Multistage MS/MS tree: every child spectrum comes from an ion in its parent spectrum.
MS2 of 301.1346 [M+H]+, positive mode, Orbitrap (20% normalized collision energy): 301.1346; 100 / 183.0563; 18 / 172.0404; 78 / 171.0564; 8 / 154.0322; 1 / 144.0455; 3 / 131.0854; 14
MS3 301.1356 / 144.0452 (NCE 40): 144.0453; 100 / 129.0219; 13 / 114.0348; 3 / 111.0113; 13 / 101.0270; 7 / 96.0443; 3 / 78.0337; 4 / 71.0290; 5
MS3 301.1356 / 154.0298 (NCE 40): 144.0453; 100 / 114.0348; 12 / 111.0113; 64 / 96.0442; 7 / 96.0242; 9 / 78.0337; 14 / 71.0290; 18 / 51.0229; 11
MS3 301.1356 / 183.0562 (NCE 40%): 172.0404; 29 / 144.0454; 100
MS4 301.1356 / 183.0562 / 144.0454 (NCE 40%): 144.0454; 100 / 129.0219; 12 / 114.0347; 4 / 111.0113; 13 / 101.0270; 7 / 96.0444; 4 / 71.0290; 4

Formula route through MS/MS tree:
C17H18FN2O2+, minus C10H13N gives C7H5FNO2+
C17H18FN2O2+, minus C9H10 gives C8H8FN2O2+, minus C2HN gives C6H7FNO2+
Formula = C17H17FN2O2
Name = 3-fluoro-5-methoxy-2-(3-phenylpyrrolidine-1-carbonyl)pyridine
Smiles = O(C)c1cnc(C(=O)N2CCC(c3ccccc3)C2)c(F)c1
